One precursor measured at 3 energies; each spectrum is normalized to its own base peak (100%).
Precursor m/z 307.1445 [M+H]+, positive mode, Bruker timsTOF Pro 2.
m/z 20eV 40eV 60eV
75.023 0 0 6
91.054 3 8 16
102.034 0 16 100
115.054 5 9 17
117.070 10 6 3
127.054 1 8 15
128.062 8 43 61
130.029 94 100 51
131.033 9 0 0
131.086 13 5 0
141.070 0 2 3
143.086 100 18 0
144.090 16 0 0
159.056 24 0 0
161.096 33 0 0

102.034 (C7H4N+) becomes the base peak at high energy, while 143.086 (C11H11+) holds that role at low energy.
Fragmentation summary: 161.096 C11H13O+, 159.056 C9H7N2O+, 143.086 C11H11+, 131.086 C10H11+, 130.029 C8H4NO+, 128.062 C10H8+, 127.054 C10H7+, 117.070 C9H9+. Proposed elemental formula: C19H18N2O2. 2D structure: N#Cc1cccc(C(=O)NCC2CCOC2c2ccccc2)c1.
